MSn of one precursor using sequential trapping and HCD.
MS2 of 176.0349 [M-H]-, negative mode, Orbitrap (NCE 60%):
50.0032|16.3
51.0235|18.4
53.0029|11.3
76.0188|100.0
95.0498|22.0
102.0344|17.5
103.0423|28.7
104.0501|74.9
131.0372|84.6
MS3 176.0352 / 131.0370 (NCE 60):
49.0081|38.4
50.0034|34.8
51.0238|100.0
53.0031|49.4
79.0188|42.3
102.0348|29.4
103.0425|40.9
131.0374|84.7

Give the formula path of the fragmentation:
C9H6NO3-, minus CHO2 gives C8H5NO-
formula	C9H7NO3
smiles	c1(C(=O)O)ccc(-c2ccco2)[nH]1
